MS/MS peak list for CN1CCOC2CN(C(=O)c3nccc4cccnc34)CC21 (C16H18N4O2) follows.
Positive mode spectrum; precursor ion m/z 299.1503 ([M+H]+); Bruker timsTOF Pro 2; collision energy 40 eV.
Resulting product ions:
peakList = [(102.0342, 3), (112.0758, 5, "C6H10NO+"), (114.0913, 3, "C6H12NO+"), (126.0916, 3, "C7H12NO+"), (129.0450, 100, "C8H5N2+"), (131.0607, 25, "C8H7N2+"), (157.0401, 11, "C9H5N2O+"), (299.1514, 2, "C16H19N4O2+")]
Ion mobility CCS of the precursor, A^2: 166.5
